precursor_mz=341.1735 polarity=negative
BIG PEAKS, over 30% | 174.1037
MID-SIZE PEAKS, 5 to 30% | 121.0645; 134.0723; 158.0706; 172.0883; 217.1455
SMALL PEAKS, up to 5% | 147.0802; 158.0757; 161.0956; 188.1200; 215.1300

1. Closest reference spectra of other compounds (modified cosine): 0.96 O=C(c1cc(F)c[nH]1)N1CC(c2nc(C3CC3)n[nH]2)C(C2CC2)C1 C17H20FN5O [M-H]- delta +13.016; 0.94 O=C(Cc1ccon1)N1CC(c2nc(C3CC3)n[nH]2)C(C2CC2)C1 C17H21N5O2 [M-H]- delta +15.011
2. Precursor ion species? [M-H]-
3. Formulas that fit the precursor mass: C17H22N6O2 (+1.0 ppm), C12H22F4N6O (+4.8 ppm), C10H27N6O5P (+8.0 ppm), C15H21F3N6 (+8.2 ppm), C17H27FN2O2S (+8.9 ppm); 44 CHNOPSFCl formulas within 10 ppm
4. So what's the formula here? C17H22N6O2
5. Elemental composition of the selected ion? C17H21N6O2-
6. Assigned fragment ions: 217.1455 C12H17N4-, 174.1037 C10H12N3-, 172.0883 C10H10N3-, 134.0723 C7H8N3-, 121.0645 C8H9O-
7. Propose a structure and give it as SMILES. Cn1c(C(=O)N2CC(c3nc(C4CC4)n[nH]3)C(C3CC3)C2)c[nH]c1=O
8. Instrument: Bruker timsTOF Pro 2
9. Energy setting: 60 eV
10. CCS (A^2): 190.4
